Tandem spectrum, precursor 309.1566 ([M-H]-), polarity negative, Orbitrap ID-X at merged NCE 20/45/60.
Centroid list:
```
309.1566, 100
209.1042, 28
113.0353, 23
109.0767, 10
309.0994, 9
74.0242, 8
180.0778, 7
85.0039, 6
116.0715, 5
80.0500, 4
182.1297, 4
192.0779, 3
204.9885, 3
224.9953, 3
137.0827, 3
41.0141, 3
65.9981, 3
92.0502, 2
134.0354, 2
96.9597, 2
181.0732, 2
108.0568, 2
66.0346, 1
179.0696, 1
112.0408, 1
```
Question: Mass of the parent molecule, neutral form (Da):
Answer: 310.1641
Question: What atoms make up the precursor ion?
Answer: C14H21N4O4-
Question: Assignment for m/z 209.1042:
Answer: C9H13N4O2-
Question: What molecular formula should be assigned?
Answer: C14H22N4O4
Question: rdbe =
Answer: 6
Question: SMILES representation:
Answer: CCCOCC(=O)N1CCCC1c1n[nH]nc1C(=O)OCC
